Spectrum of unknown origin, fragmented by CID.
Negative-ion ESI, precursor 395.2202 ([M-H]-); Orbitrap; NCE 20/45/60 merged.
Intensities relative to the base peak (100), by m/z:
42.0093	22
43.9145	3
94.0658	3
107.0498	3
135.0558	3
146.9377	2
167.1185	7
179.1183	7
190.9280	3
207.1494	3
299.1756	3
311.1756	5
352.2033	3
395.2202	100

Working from [M-H]-: M = 395.2202 + 1.0073 = 396.2275 Da.
Candidate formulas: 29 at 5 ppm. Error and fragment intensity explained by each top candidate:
C21H28N6O2 +0.3 ppm, 88%
C13H32N8O4S +1.9 ppm, 84%
C18H29FN6O3 -2.6 ppm, 81%
C16H28F4N6O +3.5 ppm, 88%
C19H33N4O3P -3.9 ppm, 81%
Result: C21H28N6O2 (+0.3 ppm, RDBE 11). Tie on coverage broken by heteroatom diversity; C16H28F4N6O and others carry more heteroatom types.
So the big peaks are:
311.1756 C19H23N2O2-, loss of C2H4N4
179.1183 C10H15N2O-, loss of C11H12N4O
167.1185 C9H15N2O-, loss of C12H12N4O
94.0658 C6H8N-, loss of C15H19N5O2
Assigned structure O=C(NC1CCN(C(=O)CCc2ccccc2)CC1)C1CCc2nnnn2CC1; molecular formula C21H28N6O2.
Similar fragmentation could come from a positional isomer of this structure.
